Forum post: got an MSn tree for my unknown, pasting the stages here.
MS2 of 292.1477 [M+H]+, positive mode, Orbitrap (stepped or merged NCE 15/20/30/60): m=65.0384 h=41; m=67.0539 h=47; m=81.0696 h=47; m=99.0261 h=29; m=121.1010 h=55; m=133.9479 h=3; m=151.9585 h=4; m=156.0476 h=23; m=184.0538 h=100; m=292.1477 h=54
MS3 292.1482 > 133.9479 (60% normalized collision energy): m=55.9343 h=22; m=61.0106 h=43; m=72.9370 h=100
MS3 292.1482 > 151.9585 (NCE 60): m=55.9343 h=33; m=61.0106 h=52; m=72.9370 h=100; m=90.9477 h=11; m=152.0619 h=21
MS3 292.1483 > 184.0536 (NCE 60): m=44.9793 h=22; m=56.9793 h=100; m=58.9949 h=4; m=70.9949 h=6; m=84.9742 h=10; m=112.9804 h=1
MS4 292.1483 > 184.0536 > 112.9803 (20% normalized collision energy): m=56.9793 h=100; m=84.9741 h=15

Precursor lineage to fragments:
C15H22N3OS+ -(C8H12)-> C7H10N3OS+ -(C4H9N)-> C3HN2OS+
Question: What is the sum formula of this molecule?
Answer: C15H21N3OS
Question: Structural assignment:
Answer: O=C(c1csnn1)N(CCC1CC2CCC1C2)C1CC1
